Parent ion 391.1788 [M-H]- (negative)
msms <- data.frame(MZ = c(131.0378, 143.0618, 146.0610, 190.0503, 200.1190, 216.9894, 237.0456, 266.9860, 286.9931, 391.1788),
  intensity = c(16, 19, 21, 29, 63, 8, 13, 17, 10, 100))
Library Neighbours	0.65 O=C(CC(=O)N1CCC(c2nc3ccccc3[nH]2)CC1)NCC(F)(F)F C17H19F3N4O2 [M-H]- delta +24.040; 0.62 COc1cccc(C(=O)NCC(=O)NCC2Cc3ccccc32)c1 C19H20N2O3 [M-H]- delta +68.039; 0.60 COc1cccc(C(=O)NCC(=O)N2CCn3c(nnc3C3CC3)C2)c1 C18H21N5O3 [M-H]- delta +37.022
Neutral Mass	392.1848
Candidate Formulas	C16H30Cl2N6O (+0.7 ppm), C20H29N2O4P (-1.1 ppm), C12H25FN10O2S (-1.5 ppm), C22H24N4O3 (+3.2 ppm); 46 CHNOPSFCl formulas within 5 ppm
Formula	C22H24N4O3
Fragments	200.1190 C12H14N3-, 146.0610 C9H8NO-, 143.0618 C9H7N2-, 131.0378 C8H5NO-
Smiles	COc1cccc(C(=O)NCC(=O)N2CCC(c3c[nH]c4ncccc34)CC2)c1
Instrument	Orbitrap ID-X
Collision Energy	stepped or merged NCE 20/30/45/60
